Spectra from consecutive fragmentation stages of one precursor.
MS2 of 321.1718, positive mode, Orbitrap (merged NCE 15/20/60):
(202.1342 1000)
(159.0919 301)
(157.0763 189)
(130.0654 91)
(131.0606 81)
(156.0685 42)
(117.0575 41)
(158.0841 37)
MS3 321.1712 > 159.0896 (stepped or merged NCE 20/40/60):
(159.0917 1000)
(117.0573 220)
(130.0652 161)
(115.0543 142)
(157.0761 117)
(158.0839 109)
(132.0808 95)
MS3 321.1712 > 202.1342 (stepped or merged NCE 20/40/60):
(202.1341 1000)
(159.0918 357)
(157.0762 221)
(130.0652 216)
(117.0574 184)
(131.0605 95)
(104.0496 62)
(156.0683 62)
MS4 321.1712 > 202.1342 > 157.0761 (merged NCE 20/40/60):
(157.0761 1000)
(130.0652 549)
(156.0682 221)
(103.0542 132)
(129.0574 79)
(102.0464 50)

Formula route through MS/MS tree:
C19H21N4O+ -(C7H5NO)-> C12H16N3+ -(C2H7N)-> C10H9N2+
- Which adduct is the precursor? [M+H]+
- Elemental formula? C19H20N4O
- Compound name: iGOT1-01
- Translate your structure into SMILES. O=C(Nc1ccccc1)N1CCN(c2cccc3[nH]ccc23)CC1
